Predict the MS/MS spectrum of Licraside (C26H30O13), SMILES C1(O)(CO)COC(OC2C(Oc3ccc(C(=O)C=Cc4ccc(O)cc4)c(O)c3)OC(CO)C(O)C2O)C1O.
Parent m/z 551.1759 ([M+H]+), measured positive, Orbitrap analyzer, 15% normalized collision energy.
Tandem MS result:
strong, over 30%:
257.0808
medium, 5 to 30%:
133.0494	419.1333
weak, up to 5%:
115.0388
